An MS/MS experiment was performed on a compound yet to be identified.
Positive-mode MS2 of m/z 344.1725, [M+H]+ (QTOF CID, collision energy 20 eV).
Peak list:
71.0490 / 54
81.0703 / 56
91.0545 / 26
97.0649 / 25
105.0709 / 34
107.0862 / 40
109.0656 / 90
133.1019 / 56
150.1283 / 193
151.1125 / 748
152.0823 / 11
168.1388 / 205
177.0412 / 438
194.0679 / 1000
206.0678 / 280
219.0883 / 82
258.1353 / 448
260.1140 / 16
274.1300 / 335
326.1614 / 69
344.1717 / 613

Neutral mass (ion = [M+H]+): 344.1725 - 1.0073 = 343.1652 Da.
Taking C17H21N5O3 from the 41 candidates at 10 ppm (+2.3 ppm error, RDBE 10).
Annotated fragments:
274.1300 C13H16N5O2+, loss of C4H6O
258.1353 C13H16N5O+, loss of C4H6O2
194.0679 C7H8N5O2+, loss of C10H14O
177.0412 C7H5N4O2+, loss of C10H17NO
151.1125 C10H15O+, loss of C7H7N5O2
Q: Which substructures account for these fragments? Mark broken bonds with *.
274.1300 *C1N(C(=O)c2n[nH]c3c(=O)n(C)cnc23)CC12CCC2
194.0679 *N(*)C(=O)c1n[nH]c2c(=O)n(C)cnc12
177.0412 *C(=O)c1n[nH]c2c(=O)n(C)cnc12
151.1125 *CC1(C(*)C2CCCO2)CCC1
In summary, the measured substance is Cn1cnc2c(C(=O)N3CC4(CCC4)C3C3CCCO3)n[nH]c2c1=O, of composition C17H21N5O3.
